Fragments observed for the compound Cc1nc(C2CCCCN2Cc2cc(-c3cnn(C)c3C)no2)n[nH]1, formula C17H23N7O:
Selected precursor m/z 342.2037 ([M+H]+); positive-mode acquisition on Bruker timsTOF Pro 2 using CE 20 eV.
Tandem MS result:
major (> 30 %)	179.1292 259.1554 342.2040
moderate (5–30 %)	176.0819 221.1400 245.1398
minor (≤ 5 %)	136.0871 150.1028 177.1137 205.1087 231.1244 231.1606
Collision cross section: 189.8
